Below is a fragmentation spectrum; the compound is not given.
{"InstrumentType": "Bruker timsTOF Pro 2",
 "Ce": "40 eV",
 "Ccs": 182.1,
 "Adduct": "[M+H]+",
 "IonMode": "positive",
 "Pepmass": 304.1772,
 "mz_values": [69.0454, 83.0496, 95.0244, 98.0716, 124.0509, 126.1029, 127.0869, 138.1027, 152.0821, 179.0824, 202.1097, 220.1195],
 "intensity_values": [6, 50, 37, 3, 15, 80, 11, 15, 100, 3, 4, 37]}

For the [M+H]+ case the neutral comes to 304.1772 - 1.0073 = 303.1699 Da.
formula_candidates=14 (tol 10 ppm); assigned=C15H21N5O2; error=+1.3 ppm; rdbe=8
Main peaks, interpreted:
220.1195 C10H14N5O+, loss of C5H8O
152.0821 C7H10N3O+, loss of C8H12N2O
138.1027 C7H12N3+, loss of C8H10N2O2
126.1029 C6H12N3+, loss of C9H10N2O2
124.0509 C5H6N3O+, loss of C10H16N2O
95.0244 C4H3N2O+, loss of C11H19N3O
83.0496 C5H7O+, loss of C10H15N5O
We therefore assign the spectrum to CCc1cc(NC(=O)c2ccnn2C2CCOCC2)n(C)n1, a compound of formula C15H21N5O2.
